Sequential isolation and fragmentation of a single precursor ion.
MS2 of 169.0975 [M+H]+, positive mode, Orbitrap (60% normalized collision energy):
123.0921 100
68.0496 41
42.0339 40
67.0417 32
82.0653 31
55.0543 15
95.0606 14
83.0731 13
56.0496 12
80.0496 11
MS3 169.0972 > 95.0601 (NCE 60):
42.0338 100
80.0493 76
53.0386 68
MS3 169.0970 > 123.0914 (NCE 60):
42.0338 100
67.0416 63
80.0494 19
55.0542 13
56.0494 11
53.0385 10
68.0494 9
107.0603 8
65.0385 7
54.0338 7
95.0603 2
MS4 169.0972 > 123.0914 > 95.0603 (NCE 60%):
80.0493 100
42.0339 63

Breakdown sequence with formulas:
C8H13N2O2+ -(C3H6O2)-> C5H7N2+
C8H13N2O2+ -(CH2O2)-> C7H11N2+ -(C2H4)-> C5H7N2+
- What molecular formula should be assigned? C8H12N2O2
- Which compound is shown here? 2-(3,5-dimethyl-1H-pyrazol-4-yl)propanoic acid
- Predicted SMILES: Cc1n[nH]c(C)c1C(C)C(=O)O
